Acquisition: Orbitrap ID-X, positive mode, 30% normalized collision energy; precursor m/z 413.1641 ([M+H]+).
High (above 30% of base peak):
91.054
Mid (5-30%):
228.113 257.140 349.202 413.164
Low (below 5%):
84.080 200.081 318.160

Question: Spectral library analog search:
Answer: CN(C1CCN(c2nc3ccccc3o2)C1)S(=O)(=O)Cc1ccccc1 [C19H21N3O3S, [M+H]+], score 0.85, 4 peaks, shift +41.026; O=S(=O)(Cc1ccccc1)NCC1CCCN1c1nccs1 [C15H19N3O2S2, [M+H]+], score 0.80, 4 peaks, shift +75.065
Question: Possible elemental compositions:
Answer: C13H25F5N4O3S (+0.2 ppm), C21H24N4O3S (-0.2 ppm), C16H27F2N2O6P (-1.6 ppm), C16H19F3N8O2 (-3.6 ppm); 77 CHNOPSFCl formulas within 5 ppm
Question: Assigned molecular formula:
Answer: C21H24N4O3S
Question: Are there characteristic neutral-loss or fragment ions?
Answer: 91.054 = benzyl/tropylium
Question: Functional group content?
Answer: sulfonamide; benzene ring; pyrrolidine; pyrimidine
Question: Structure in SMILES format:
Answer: CN(C1CCN(c2nc3ccccc3c(=O)n2C)C1)S(=O)(=O)Cc1ccccc1
Question: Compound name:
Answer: N-methyl-N-[1-(3-methyl-4-oxo-3,4-dihydroquinazolin-2-yl)pyrrolidin-3-yl]-1-phenylmethanesulfonamide
